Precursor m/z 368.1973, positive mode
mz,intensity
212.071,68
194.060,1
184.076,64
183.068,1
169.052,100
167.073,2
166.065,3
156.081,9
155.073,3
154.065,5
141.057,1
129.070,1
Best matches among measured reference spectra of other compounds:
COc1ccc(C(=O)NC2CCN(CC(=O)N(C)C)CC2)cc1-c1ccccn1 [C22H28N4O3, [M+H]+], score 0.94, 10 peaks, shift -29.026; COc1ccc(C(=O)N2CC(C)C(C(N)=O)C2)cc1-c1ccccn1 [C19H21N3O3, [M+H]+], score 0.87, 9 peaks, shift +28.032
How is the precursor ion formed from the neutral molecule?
[M+H]+
Monoisotopic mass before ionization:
367.1896
Deduce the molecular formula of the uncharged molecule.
C21H25N3O3
Q: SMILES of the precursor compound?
COc1ccc(C(=O)N2CCC(N(C)C(C)=O)CC2)cc1-c1ccccn1
Which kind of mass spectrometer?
Orbitrap ID-X
Which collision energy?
NCE 60%
